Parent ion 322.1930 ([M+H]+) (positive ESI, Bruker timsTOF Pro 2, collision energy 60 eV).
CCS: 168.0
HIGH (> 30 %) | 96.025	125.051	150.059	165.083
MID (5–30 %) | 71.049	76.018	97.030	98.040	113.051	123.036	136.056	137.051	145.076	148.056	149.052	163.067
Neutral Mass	321.1853
Formula	C17H24FN3O2
Smiles	CCOC1CC(CC(=O)NC2CCN(c3ncccc3F)C2)C1
